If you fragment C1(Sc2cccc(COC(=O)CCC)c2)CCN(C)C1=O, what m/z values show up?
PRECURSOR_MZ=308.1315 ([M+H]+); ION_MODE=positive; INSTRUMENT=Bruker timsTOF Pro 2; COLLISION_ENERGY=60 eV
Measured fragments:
175.058 26
161.046 16
160.035 18
151.058 15
148.034 25
147.028 19
137.043 37
135.025 15
129.071 44
128.062 25
123.027 76
121.011 45
117.070 26
96.050 14
96.044 50
91.055 91
78.048 43
77.039 33
68.051 100
